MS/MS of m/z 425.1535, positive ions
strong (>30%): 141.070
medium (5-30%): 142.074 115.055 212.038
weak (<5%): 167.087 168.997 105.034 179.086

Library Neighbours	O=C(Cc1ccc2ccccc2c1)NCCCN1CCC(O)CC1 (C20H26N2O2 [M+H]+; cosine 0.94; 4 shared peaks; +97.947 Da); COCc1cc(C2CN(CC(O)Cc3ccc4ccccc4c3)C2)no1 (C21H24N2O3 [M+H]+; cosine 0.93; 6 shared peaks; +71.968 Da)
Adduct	[M+H]+
Candidate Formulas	C16H30ClN4O3PS (-0.6 ppm), C23H24N2O4S (+1.3 ppm), C13H28ClF2N4O5P (+2.0 ppm), C13H22F6N6OS (-4.2 ppm), C20H26Cl2N4O2 (+6.9 ppm); 208 CHNOPSFCl formulas within 10 ppm
Formula	C23H24N2O4S
Smiles	CCNS(=O)(=O)c1cccc(C(=O)N2CC(OCc3cccc4ccccc34)C2)c1
Name	N-ethyl-3-{3-[(naphthalen-1-yl)methoxy]azetidine-1-carbonyl}benzene-1-sulfonamide
Instrument	Bruker timsTOF Pro 2
Collision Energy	40 eV
Ccs	198.4
